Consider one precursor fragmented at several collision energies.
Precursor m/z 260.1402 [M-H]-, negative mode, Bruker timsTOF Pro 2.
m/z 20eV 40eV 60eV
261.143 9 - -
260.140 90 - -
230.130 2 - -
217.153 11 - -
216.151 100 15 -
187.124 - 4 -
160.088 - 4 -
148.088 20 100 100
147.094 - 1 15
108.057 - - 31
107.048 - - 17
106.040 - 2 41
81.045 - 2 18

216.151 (C13H18N3-) rules the low-energy spectrum, and 148.088 (C8H10N3-) rules the high-energy one.
Product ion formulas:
216.151 C13H18N3-, 148.088 C8H10N3-, 147.094 C9H11N2-, 108.057 C5H6N3-, 106.040 C5H4N3-
Elemental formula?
C14H19N3O2
Annotated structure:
Cc1cc(N2CCC(C)(C(=O)O)C2)nc(C2CC2)n1
